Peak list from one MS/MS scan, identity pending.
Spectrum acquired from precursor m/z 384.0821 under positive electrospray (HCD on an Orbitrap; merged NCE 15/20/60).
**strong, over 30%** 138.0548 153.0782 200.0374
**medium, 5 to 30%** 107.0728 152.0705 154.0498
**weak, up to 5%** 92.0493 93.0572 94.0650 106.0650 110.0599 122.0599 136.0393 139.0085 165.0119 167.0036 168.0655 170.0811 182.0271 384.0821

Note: [M+H]+ assumed; M = 384.0821 - 1.0073 = 383.0748 Da.
Mass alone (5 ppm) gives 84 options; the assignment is C16H15F2N3O4S, error -0.8 ppm, RDBE 10.
Working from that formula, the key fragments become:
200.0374 C8H10NO3S+, loss of C8H6F2N2O
167.0036 C7H5NO2S+, loss of C9H11F2N2O2
153.0782 C8H11NO2+, loss of C8H5F2N2O2S
152.0705 C8H10NO2+, loss of C8H6F2N2O2S
138.0548 C7H8NO2+, loss of C9H8F2N2O2S
136.0393 C7H6NO2+, loss of C9H10F2N2O2S
107.0728 C7H9N+, loss of C9H7F2N2O4S
We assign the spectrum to pantoprazole, formula C16H15F2N3O4S, SMILES COc1ccnc(C[S+]([O-])c2nc3ccc(OC(F)F)cc3[nH]2)c1OC.
